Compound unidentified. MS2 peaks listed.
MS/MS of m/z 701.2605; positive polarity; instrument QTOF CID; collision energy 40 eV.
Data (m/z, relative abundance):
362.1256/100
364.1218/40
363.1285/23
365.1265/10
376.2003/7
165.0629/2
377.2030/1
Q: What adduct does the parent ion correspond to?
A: [2M+Na]+
Q: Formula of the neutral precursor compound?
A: C16H22ClN3O3
Q: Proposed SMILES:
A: C1(Oc2ccccc2Cl)CCN(C(=O)NC(C)C(=O)N(C)C)C1
